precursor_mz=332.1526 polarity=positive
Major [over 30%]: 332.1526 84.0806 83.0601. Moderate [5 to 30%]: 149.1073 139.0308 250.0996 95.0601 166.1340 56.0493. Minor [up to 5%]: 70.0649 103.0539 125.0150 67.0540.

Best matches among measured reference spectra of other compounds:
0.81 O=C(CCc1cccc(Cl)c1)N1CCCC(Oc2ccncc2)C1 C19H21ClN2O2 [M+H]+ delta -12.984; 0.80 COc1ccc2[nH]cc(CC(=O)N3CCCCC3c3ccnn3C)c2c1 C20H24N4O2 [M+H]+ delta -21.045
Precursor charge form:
[M+H]+
What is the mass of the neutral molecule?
331.1451
From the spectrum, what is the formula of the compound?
C18H22ClN3O
Motif-indicating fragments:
125.0150 = chlorobenzyl; 84.0806 = tetrahydropyridinium (piperidine type)
Translate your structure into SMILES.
Cn1nccc1C1CCCCN1C(=O)CCc1cccc(Cl)c1
MS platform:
Orbitrap ID-X
Energy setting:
NCE 20/45/60 merged
